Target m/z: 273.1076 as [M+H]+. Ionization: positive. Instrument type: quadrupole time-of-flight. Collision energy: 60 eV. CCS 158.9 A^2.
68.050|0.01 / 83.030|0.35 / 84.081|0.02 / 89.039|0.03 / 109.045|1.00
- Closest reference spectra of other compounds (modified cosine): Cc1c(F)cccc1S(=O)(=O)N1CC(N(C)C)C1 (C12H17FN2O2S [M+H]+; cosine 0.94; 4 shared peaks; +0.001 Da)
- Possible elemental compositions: C12H14F6 (+1.3 ppm), C12H17FN2O2S (+3.1 ppm), C7H18ClFN6S (+6.3 ppm), C9H21FN2O2S2 (-9.3 ppm); 29 CHNOPSFCl formulas within 10 ppm
- Elemental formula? C12H17FN2O2S
- MS2 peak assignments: 109.045 C7H6F+; 89.039 C7H5+
- Which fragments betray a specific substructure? 109.045 = fluorobenzyl
- Anyone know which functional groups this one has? primary amine; sulfonamide; benzene ring; aryl fluoride
- Structure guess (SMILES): NCC(NS(=O)(=O)Cc1ccccc1F)C1CC1
- What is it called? N-(2-amino-1-cyclopropylethyl)-1-(2-fluorophenyl)methanesulfonamide
